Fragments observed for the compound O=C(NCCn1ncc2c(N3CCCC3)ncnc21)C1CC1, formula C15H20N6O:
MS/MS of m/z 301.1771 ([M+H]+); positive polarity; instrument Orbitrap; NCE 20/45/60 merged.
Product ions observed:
m/z=69.033, I=10 C4H5O+
m/z=112.075, I=14 C6H10NO+
m/z=148.061, I=10 C6H6N5+
m/z=188.093, I=2 C9H10N5+
m/z=190.109, I=100 C9H12N5+
m/z=216.124, I=8 C11H14N5+
m/z=233.151, I=8 C11H17N6+
m/z=301.177, I=85 C15H21N6O+
